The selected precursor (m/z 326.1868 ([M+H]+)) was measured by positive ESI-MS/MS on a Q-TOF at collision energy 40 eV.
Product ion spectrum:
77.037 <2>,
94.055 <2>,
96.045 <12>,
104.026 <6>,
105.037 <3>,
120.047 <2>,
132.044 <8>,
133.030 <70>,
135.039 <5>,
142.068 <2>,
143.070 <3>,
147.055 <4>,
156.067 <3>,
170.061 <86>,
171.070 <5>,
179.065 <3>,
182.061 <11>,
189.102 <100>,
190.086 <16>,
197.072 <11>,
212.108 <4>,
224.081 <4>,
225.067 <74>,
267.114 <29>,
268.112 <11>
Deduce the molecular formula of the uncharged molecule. C19H23N3O2
What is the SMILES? CCCNC(=O)c1cccc(C(=O)N(c2cccnc2)C(C)C)c1
Record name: N1-(propan-2-yl)-N3-propyl-N1-(pyridin-3-yl)benzene-1,3-dicarboxamide
